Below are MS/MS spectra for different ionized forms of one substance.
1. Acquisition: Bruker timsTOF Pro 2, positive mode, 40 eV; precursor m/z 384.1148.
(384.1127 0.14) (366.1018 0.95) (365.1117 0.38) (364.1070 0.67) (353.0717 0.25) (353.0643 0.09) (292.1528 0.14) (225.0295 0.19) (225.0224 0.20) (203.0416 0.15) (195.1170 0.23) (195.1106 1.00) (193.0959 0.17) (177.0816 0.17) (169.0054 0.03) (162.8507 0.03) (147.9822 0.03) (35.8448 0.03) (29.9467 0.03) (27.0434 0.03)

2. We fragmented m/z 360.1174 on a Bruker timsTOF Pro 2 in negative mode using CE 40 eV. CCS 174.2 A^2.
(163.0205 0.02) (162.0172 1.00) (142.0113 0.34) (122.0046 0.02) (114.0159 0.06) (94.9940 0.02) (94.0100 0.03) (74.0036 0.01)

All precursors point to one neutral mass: 361.1256 from 384.1148 as [M+Na]+, 361.1247 from 360.1174 as [M-H]-.
formula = C15H18F3N3O4
fragments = from the [M-H]- precursor, 162.0172 C6H3F3NO-, 142.0113 C6H2F2NO-, 114.0159 C5H2F2N-
smiles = CNC(=O)C1(COC)CCCN1C(=O)c1ccc(C(F)(F)F)c(=O)[nH]1
